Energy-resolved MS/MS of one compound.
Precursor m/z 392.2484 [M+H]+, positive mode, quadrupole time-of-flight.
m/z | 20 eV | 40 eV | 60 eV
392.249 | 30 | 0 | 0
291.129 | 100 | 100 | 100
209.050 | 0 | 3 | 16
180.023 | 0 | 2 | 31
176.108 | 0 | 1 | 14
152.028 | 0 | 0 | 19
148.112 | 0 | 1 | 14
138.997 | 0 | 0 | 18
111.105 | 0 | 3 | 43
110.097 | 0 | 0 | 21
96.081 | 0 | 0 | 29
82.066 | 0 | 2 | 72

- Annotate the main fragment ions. 291.129 C14H19N4OS+, 209.050 C8H9N4OS+, 180.023 C7H6N3OS+, 152.028 C6H6N3S+, 148.112 C10H14N+, 111.105 C7H13N+, 110.097 C7H12N+, 96.081 C6H10N+
- Top-ranked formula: C20H33N5OS
- Translate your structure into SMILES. C(C)N(CCC1CCN(Cc2cc(=O)n3nc(C)sc3n2)CC1)CC(C)C
